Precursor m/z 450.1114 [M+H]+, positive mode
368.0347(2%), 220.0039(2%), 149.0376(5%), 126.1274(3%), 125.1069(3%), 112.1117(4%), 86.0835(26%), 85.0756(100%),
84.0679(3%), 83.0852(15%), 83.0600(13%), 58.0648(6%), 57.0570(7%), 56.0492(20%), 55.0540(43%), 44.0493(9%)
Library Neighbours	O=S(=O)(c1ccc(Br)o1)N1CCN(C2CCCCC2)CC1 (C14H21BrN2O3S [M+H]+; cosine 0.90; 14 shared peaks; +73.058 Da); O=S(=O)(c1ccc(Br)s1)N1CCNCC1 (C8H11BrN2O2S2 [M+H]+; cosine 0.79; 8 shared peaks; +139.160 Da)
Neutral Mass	449.1055
Candidate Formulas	C13H25FN3O9PS (+1.8 ppm), C18H22F3N3O3S2 (-3.0 ppm), C11H24Cl2F3N5O6 (-3.2 ppm); 148 CHNOPSFCl formulas within 5 ppm
Formula	C18H22F3N3O3S2
Name	1-CYCLOHEXYL-4-({4-[5-(TRIFLUOROMETHYL)-1,2-OXAZOL-3-YL]THIOPHEN-2-YL}SULFONYL)PIPERAZINE
Smiles	O=S(=O)(c1cc(-c2cc(C(F)(F)F)on2)cs1)N1CCN(C2CCCCC2)CC1
Instrument	Orbitrap ID-X
Collision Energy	NCE 60%
